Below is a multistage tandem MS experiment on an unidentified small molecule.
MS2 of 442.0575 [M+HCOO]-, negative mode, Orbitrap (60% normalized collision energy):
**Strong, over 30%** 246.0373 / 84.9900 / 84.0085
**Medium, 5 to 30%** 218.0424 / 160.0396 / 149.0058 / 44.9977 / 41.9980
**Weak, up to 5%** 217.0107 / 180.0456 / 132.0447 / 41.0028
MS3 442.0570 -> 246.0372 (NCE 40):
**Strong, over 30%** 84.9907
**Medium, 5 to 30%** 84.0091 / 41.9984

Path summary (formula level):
C19H15F3NO6S- -(C6H9FO4S)-> C13H6F2NO2-
Candidate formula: C18H14F3NO4S
Suggested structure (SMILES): O=C(NCC(O)c1ccc(-c2cccs2)o1)c1ccc(OC(F)(F)F)cc1
